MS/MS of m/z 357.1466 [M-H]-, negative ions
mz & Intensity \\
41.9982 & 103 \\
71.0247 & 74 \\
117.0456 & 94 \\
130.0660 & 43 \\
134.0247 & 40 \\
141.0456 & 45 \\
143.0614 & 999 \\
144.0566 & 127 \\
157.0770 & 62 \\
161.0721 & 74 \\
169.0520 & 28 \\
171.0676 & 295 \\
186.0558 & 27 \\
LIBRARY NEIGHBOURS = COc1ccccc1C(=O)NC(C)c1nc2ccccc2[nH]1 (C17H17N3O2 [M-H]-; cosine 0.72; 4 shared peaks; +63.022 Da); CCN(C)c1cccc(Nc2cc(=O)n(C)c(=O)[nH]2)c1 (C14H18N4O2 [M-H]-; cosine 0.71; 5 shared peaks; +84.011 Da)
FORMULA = C20H18N6O
CLASS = Indoles and derivatives / Tryptamines and derivatives
NAME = Rhosin
SMILES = NC(Cc1c[nH]c2ccccc12)C(=O)NN=Cc1ccc2nccnc2c1
INSTRUMENT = Orbitrap ID-X
COLLISION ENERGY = NCE 60
